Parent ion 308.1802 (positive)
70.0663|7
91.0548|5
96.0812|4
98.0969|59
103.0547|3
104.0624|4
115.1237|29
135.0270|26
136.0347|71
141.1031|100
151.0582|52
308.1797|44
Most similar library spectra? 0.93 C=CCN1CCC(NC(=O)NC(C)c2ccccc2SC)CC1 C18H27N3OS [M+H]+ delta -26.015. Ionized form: [M+H]+. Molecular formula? C16H25N3OS. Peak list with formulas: 141.1031 C7H13N2O+, 136.0347 C8H8S+, 98.0969 C6H12N+. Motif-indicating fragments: 91.0548 = benzyl/tropylium. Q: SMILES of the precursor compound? C(C)(NC(=O)NC1CCN(C)CC1)c1ccccc1SC. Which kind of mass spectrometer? Bruker timsTOF Pro 2. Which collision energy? stepped 20/40/60 eV. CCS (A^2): 173.0.
